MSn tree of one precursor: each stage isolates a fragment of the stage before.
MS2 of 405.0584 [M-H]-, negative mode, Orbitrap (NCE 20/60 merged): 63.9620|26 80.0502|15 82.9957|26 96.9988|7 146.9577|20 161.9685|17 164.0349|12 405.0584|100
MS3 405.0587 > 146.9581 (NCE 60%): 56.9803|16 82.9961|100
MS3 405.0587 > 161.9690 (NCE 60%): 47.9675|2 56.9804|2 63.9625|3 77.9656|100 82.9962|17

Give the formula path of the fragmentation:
C18H17N2O5S2- -(C14H14N2O3)-> C4H3O2S2-
C18H17N2O5S2- -(C14H13NO3)-> C4H4NO2S2-
Formula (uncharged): C18H18N2O5S2. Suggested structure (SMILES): O=C(c1ccc2c(c1)OCO2)N1CC2CC1CC2NS(=O)(=O)c1cccs1.
